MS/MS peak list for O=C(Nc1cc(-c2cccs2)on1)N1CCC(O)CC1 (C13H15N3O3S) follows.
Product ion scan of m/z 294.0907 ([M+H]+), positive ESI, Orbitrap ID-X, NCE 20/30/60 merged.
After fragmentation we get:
Ion m/z  RA (%)
55.018  8
55.054  10
56.049  49
57.033  17
67.054  12
84.081  100
102.091  40
110.990  46
122.006  10
128.070  91
193.007  34
294.091  93
